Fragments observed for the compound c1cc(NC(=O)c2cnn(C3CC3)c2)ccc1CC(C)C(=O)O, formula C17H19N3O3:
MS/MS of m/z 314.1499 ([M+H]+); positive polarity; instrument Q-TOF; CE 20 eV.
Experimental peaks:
{"mz_array": [135.056, 240.114, 268.145, 296.140, 314.150], "intensity_array": [32, 100, 21, 17, 33], "label": ["C7H7N2O+", "C14H14N3O+", "C16H18N3O+", "C17H18N3O2+", "C17H20N3O3+"]}
Ion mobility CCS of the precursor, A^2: 182.2
